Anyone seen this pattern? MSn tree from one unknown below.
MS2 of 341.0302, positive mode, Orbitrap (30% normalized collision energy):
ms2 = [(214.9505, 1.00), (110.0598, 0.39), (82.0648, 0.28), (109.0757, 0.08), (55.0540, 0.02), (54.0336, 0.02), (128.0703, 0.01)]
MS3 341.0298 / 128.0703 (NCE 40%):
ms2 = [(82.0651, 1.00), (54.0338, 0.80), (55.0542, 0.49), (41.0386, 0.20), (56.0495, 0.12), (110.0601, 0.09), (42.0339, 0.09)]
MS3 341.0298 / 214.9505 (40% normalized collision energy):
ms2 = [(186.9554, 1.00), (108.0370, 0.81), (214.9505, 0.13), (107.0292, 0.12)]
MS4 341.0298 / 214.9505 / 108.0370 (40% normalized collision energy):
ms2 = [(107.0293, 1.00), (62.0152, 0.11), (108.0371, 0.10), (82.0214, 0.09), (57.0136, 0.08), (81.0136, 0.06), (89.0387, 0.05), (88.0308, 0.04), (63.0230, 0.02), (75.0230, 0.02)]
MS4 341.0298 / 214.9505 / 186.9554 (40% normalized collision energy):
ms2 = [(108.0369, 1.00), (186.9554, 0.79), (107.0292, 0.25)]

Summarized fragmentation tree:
C14H15BrFN2O2+, minus C6H10N2O gives C8H5BrFO+, minus CBrO gives C7H5F+
C14H15BrFN2O2+, minus C6H10N2O gives C8H5BrFO+, minus CO gives C7H5BrF+
What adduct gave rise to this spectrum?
[M+H]+
MolecularFormula:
C14H14BrFN2O2
Suggested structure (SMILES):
CCc1nc(CNC(=O)c2cc(F)cc(Br)c2C)co1
